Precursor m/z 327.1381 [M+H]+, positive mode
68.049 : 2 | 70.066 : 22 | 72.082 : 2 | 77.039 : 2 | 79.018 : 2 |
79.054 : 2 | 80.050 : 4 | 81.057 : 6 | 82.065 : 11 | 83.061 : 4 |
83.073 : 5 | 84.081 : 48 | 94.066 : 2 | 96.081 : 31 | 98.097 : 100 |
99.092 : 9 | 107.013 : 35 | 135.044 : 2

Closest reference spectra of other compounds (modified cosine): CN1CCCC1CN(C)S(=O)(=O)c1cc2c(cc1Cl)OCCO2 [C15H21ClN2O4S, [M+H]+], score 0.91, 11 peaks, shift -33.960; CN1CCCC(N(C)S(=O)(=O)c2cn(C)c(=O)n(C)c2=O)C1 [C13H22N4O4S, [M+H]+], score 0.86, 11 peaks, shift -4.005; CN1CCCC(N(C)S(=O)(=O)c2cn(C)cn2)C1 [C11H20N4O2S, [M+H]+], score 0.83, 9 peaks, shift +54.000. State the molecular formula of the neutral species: C15H22N2O4S. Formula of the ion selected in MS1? C15H23N2O4S+. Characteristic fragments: 84.081 = tetrahydropyridinium (piperidine type). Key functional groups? tertiary amine; sulfonamide; benzene ring; piperidine. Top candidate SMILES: CN1CCCC(N(C)S(=O)(=O)c2cccc3c2OCCO3)C1. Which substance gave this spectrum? N-methyl-N-(1-methylpiperidin-3-yl)-2,3-dihydro-1,4-benzodioxine-5-sulfonamide. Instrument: Bruker timsTOF Pro 2. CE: 60 eV. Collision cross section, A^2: 176.7.
